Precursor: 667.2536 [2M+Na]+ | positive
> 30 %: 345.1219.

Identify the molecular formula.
C19H18N2O3
Can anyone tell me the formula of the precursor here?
C38H36N4NaO6+
MS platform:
Bruker timsTOF Pro 2
Collision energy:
20 eV
Collision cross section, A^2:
274.4
